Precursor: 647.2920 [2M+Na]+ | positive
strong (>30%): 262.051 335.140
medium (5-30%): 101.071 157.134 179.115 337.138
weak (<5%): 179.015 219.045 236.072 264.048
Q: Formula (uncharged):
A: C15H24N2O3S
Q: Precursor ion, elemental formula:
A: C30H48N4NaO6S2+
Q: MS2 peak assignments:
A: 262.051 C11H13NNaO3S+; 236.072 C10H15NNaO2S+; 179.115 C8H16N2NaO+; 157.134 C8H17N2O+; 101.071 C4H9N2O+
Q: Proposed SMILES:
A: Cc1ccc(S(=O)(=O)CC(C)NC(=O)NC(C)(C)C)cc1
Q: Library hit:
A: 3-tert-butyl-1-[1-(4-methylbenzenesulfonyl)propan-2-yl]urea
Q: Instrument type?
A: Bruker timsTOF Pro 2
Q: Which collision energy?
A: 60 eV
Q: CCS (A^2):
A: 259.6
